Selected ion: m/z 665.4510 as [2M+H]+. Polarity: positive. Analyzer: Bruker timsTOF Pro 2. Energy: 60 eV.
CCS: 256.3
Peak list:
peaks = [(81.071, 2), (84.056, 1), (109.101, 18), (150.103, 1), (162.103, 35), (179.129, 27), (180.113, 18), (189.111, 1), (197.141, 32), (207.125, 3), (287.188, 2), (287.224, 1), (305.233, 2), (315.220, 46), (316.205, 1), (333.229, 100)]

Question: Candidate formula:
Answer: C18H28N4O2
Question: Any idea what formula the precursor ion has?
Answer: C36H57N8O4+
Question: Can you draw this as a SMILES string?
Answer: Cn1cnnc1C1CC(O)C(CNC(=O)C2(C3CCC3)CCC2)C1
